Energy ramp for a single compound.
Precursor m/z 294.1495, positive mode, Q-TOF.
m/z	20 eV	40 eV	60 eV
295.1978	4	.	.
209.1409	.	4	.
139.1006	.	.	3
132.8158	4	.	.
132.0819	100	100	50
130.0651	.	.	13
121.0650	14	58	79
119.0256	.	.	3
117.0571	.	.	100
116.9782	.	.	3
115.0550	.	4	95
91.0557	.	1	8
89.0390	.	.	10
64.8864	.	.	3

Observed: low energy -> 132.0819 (C9H10N+) base peak; high energy -> 117.0571 (C8H7N+) base peak.
adduct	[M+H-NH3]+
fragments	132.0819 C9H10N+, 130.0651 C9H8N+, 121.0650 C8H9O+, 117.0571 C8H7N+, 115.0550 C9H7+, 89.0390 C7H5+
formula	C19H22N2O2
smiles	COc1ccc(CCC(=O)NC2Cc3ccccc3C2N)cc1
